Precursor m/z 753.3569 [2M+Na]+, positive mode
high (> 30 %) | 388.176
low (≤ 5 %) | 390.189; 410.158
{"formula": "C20H23N5O2", "instrument": "Bruker timsTOF Pro 2", "collision_energy": "20/40/60 eV combined", "ccs": "278.9"}
